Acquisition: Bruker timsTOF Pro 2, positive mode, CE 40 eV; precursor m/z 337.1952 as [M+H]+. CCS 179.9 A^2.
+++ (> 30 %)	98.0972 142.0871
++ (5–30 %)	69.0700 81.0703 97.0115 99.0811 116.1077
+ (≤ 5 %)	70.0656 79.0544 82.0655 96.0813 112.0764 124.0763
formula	C18H28N2O2S
smiles	CC(O)C1CCN(C(=O)NCC2(c3cccs3)CCCCC2)C1
